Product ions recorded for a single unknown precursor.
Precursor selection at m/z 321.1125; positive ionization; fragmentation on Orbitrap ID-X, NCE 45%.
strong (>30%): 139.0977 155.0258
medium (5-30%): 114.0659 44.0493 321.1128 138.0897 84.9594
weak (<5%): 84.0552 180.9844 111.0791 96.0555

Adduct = [M+H]+
Precursor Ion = C15H18ClN4O2+
Formula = C15H17ClN4O2
Groups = amide, methoxy, benzene ring, aryl chloride
Name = 2-(3-CHLORO-4-METHOXYPHENYL)-1-{3-METHYL-5H,6H,7H,8H-[1,2,4]TRIAZOLO[4,3-A]PYRAZIN-7-YL}ETHAN-1-ONE
Smiles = COc1ccc(CC(=O)N2CCn3c(C)nnc3C2)cc1Cl
